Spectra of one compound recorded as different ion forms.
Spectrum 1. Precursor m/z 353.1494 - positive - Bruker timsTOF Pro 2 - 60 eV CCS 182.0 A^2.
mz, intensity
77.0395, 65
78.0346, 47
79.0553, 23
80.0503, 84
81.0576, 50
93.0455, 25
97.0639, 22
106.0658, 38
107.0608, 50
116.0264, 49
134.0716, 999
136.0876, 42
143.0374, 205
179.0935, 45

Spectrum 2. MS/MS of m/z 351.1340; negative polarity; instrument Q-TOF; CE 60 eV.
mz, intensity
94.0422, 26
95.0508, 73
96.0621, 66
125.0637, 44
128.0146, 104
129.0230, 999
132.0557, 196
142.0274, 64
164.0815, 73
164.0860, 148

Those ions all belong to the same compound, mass 352.1421 from 353.1494 as [M+H]+, 352.1413 from 351.1340 as [M-H]-.
{"formula": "C15H21ClN6O2", "fragments": "from the [M-H]- precursor, 164.0815 C8H10N3O-, 132.0557 C7H6N3-, 129.0230 C5H6ClN2-, 95.0508 C6H7O-", "smiles": "COCc1nc2n(n1)CC(NC(=O)Cn1nc(C)c(Cl)c1C)CC2"}
